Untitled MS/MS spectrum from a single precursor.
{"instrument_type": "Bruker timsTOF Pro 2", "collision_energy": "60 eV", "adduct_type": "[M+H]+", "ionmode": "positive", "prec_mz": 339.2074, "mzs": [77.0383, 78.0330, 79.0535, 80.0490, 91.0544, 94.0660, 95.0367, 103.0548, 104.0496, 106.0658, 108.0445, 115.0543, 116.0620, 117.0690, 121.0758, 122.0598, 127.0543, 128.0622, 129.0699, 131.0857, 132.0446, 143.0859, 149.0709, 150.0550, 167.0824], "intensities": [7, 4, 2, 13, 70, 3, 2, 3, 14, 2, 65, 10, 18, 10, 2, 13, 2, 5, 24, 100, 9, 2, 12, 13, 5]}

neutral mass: 338.1994
precursor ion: C21H27N2O2+
fragments: 131.0857 C10H11+; 129.0699 C10H9+; 122.0598 C7H8NO+; 116.0620 C9H8+; 108.0445 C6H6NO+; 104.0496 C7H6N+; 91.0544 C7H7+; 80.0490 C5H6N+
diagnostic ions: 91.0544 = benzyl/tropylium
formula: C21H26N2O2
rdbe: 10
groups: amide; benzene ring; pyridine
smiles: O=c1ccc(CCC(=O)NC2CCCc3ccc(C(C)C)cc32)c[nH]1
